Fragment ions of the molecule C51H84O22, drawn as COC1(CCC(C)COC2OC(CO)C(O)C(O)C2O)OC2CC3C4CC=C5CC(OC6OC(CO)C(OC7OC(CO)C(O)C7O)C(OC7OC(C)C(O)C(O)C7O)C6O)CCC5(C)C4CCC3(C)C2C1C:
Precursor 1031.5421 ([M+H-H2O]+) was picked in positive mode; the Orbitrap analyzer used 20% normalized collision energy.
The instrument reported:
71.0487   7.9
83.0486   8.9
85.0280   25.9
111.0439   25.2
129.0543   33.4
147.0649   22.3
153.0538   9.1
181.1221   7.3
239.0918   44.6
255.0856   7.2
257.1021   24.9
273.0973   8.5
275.1132   19.1
293.1239   65.4
309.1190   9.6
395.2951   74.4
413.3057   100.0
575.3541   13.9
721.4168   16.6
